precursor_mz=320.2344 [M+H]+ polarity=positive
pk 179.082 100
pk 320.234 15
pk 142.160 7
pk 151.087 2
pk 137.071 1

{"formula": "C18H29N3O2", "fragments": "179.082 C9H11N2O2+; 142.160 C9H20N+", "smiles": "Cc1nc(C)c(CCC(=O)NCC2CCCCCCC2)c(=O)[nH]1", "instrument": "Bruker timsTOF Pro 2", "collision_energy": "20 eV", "ccs": "188.4"}
